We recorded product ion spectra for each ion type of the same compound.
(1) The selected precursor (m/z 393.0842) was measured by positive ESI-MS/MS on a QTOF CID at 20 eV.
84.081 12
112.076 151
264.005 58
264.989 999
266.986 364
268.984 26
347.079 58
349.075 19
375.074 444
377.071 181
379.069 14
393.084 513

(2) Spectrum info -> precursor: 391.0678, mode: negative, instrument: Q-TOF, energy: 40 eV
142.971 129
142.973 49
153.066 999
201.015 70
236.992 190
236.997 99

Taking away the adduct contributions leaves 392.0769 from 393.0842 as [M+H]+, 392.0751 from 391.0678 as [M-H]-.
Question: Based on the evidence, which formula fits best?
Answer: C19H18ClFN2O2S
Question: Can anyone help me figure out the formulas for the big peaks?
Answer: from the [M+H]+ precursor, 375.074 C19H17ClFN2OS+; 347.079 C18H17ClFN2S+; 264.989 C13H7ClFOS+; 264.005 C13H8ClFNS+; 112.076 C6H10NO+
Question: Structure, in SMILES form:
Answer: CC1CCNC(=O)C1NC(=O)c1c(F)cccc1Sc1ccc(Cl)cc1
